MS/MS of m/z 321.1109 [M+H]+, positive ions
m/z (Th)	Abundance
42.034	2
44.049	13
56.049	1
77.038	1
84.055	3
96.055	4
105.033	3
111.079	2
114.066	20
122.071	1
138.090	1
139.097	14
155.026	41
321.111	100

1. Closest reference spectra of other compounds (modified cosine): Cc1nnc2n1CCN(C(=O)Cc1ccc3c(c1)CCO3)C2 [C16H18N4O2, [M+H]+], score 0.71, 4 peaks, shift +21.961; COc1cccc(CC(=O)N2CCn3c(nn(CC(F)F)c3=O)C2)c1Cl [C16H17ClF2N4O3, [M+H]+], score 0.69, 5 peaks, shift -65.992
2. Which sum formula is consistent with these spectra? C15H17ClN4O2
3. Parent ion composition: C15H18ClN4O2+
4. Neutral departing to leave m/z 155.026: C7H10N4O
5. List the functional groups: amide, methoxy, benzene ring, aryl chloride
6. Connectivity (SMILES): COc1ccc(CC(=O)N2CCn3c(C)nnc3C2)cc1Cl
7. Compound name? 2-(3-CHLORO-4-METHOXYPHENYL)-1-{3-METHYL-5H,6H,7H,8H-[1,2,4]TRIAZOLO[4,3-A]PYRAZIN-7-YL}ETHAN-1-ONE
8. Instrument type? Orbitrap ID-X
9. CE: stepped or merged NCE 15/20/45/60
